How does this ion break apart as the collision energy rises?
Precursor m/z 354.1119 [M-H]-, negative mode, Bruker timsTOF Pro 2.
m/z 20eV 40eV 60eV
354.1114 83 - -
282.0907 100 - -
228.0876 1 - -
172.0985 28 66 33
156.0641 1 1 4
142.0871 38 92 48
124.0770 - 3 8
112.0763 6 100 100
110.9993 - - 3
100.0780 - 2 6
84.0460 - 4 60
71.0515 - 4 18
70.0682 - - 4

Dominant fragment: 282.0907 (C14H17ClNO3-) at low energy, 112.0763 (C6H10NO-) at high energy.
Fragments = 282.0907 C14H17ClNO3-; 172.0985 C8H14NO3-; 142.0871 C7H12NO2-; 112.0763 C6H10NO-; 84.0460 C4H6NO-; 71.0515 C4H7O-
Formula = C17H22ClNO5
Smiles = O=C(O)CCN(C(=O)COCc1ccccc1Cl)C1CCOCC1
